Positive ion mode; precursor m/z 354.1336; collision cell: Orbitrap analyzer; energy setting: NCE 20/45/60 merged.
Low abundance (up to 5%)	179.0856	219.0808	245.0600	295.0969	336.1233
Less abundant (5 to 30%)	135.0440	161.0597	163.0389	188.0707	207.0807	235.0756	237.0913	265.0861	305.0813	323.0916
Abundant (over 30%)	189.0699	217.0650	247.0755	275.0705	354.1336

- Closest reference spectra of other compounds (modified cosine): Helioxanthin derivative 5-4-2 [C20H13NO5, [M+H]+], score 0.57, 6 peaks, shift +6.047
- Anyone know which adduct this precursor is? [M+H]+
- Possible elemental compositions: C20H19NO5 (0.0 ppm), C16H15F4N5 (-0.1 ppm), C15H19F4NO4 (+3.7 ppm), C11H24ClF3N3O2P (+4.7 ppm); 38 CHNOPSFCl formulas within 5 ppm
- Molecular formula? C20H19NO5
- Elemental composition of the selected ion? C20H20NO5+
- What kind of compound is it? Alkaloids and derivatives > Benzophenanthridine alkaloids > Hexahydrobenzophenanthridine alkaloids
- What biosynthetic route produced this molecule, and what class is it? Alkaloids / Tyrosine alkaloids
- Which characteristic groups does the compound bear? alcohol, tertiary amine, benzene ring
- Any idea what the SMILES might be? CN1Cc2c(ccc3c2OCO3)C2C(O)Cc3cc4c(cc3C21)OCO4
- Chemical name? Chelidonine
- Known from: Chelidonium majus, Stylophorum diphyllum and 10 more
